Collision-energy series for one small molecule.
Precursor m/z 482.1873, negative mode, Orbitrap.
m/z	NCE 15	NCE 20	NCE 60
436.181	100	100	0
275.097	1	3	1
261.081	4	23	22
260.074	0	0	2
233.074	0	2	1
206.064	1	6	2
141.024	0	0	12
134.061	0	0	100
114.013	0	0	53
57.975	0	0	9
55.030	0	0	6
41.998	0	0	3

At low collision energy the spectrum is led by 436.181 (C23H26N5O2S-); at high energy, 134.061 (C8H8NO-) takes over.
adduct: [M+HCOO]-
fragments: 436.181 C23H26N5O2S-, 261.081 C12H13N4OS-, 141.024 C4H5N4S-, 134.061 C8H8NO-, 114.013 C3H4N3S-
formula: C23H27N5O2S
smiles: CCc1cccc(C)c1NC(=O)CSc1nnc(CNC(=O)c2cccc(C)c2)n1C
